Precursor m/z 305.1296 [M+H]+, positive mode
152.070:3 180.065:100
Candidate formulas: C16H17FN2O3 (0.0 ppm), C14H19F3N2S (+0.7 ppm), C12H21F4O2P (+2.6 ppm), C10H18FN6O2P (+3.4 ppm), C11H21ClN6S (-4.5 ppm); 21 CHNOPSFCl formulas within 5 ppm. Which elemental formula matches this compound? C16H17FN2O3. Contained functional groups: amide; benzene ring; pyridine; aryl fluoride. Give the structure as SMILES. Cc1c(OCC(=O)NCc2ccccc2F)c(=O)ccn1C. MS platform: Orbitrap ID-X. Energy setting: 20% (normalized).
